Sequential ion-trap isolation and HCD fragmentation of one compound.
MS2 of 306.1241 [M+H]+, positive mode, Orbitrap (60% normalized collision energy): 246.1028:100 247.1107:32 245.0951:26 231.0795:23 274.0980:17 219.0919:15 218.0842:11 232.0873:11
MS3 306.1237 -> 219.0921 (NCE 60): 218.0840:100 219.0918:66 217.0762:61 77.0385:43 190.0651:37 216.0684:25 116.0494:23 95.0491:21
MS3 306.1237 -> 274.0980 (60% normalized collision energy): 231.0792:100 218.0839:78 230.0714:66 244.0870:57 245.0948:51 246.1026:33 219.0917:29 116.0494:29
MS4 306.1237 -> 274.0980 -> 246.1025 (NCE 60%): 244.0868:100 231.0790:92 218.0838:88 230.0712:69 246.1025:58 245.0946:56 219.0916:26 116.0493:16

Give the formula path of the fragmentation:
C18H16N3O2+ -(CH4O)-> C17H12N3O+ -(CO)-> C16H12N3+
{"formula": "C18H15N3O2", "smiles": "COC(=O)c1c(-c2ccccc2)nc2n(C)c3ccccc3n12"}
